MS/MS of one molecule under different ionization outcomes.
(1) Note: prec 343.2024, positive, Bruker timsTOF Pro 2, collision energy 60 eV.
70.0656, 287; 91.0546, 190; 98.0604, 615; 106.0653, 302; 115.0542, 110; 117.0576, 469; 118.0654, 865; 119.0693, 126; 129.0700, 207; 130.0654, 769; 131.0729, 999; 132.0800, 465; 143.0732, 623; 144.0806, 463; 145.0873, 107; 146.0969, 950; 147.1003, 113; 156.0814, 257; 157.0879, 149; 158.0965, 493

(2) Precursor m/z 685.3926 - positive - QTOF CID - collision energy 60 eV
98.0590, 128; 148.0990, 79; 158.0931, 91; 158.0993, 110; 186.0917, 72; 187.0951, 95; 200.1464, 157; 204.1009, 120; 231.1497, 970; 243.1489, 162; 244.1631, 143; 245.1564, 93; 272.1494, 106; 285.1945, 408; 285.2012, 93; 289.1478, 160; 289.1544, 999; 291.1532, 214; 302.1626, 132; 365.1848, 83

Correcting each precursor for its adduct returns 342.1951 from 343.2024 as [M+H]+, 342.1927 from 685.3926 as [2M+H]+.
Q: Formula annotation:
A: C20H26N2O3
Q: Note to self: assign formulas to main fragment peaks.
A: from the [2M+H]+ precursor, 200.1464 C14H18N+, 158.0993 C11H12N+
Q: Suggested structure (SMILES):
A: O=C1CCCN1CCC1CN(C(=O)COCC2CC2)c2ccccc21
Q: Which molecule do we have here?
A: 1-(2-{1-[2-(cyclopropylmethoxy)acetyl]-2,3-dihydro-1H-indol-3-yl}ethyl)pyrrolidin-2-one
